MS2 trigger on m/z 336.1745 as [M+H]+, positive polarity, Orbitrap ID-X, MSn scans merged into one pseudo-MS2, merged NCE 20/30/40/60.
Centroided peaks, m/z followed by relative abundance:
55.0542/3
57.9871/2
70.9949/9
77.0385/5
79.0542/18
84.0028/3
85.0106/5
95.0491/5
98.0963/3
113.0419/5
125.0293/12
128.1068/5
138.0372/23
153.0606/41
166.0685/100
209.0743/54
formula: C17H25N3O2S
smiles: O=C(NCCc1nc2c(s1)CCCC2)N1CCC2(CCO2)CC1
